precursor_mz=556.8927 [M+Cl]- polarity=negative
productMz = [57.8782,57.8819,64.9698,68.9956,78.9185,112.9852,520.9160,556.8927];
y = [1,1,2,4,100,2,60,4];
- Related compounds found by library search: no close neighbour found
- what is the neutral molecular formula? C20H16Br2N2O3S
- MS2 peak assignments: 520.9160 C20H15Br2N2O3S-, 78.9185 Br-
- Chemical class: Benzenoids > Benzene and substituted derivatives > Anilides
- Groups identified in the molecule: amide, sulfonamide, benzene ring, aryl bromide
- Name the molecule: RS-1
- Structure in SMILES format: O=C(Nc1ccc(Br)cc1)c1ccc(Br)c(S(=O)(=O)NCc2ccccc2)c1
- Which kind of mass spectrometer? Orbitrap ID-X, MSn scans merged into one pseudo-MS2
- CE: merged NCE 15/20/40/60
